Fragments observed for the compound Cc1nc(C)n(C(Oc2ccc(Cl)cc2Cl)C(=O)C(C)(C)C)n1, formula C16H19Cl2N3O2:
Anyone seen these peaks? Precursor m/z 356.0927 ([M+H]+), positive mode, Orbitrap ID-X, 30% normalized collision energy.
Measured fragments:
mz=57.070 | h=26.2
mz=69.069 | h=88.8
mz=98.071 | h=6.3
mz=111.079 | h=68.4
mz=138.066 | h=38.0
mz=160.955 | h=10.7
mz=162.971 | h=6.6
mz=174.971 | h=12.8
mz=188.987 | h=7.0
mz=195.136 | h=17.0
mz=231.034 | h=100.0
mz=356.093 | h=22.3
